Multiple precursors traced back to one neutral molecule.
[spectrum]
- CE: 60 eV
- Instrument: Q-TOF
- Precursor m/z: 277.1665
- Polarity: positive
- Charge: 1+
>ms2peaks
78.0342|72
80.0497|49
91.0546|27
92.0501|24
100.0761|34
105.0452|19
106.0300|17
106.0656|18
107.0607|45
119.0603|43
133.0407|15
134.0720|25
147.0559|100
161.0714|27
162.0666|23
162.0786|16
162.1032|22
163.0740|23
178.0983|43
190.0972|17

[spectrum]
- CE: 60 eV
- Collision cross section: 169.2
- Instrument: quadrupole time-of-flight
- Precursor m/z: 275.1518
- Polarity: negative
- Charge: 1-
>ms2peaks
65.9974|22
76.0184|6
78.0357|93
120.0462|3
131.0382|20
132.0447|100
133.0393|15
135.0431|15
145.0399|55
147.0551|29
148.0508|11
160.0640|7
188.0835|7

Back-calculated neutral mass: 276.1592 from 277.1665 as [M+H]+; 276.1591 from 275.1518 as [M-H]-.
Question: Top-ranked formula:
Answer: C14H20N4O2
Question: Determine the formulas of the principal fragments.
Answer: from the [M+H]+ precursor, 178.0983 C9H12N3O+; 147.0559 C8H7N2O+; 119.0603 C7H7N2+; 100.0761 C5H10NO+; 80.0497 C5H6N+
Question: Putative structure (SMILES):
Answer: CCc1nn(CCCNC(C)=O)c(=O)c(C#N)c1CC
